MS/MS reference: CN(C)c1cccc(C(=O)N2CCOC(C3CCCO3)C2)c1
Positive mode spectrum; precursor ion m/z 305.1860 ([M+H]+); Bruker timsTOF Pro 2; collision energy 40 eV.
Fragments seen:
m=148.0766 h=60 (C9H10NO+); m=120.0815 h=100 (C8H10N+); m=118.0652 h=2 (C8H8N+); m=105.0580 h=8 (C7H7N+); m=93.0707 h=3 (C7H9+); m=91.0547 h=5 (C7H7+); m=79.0545 h=8 (C6H7+); m=77.0389 h=4 (C6H5+)
CCS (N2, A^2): 171.4
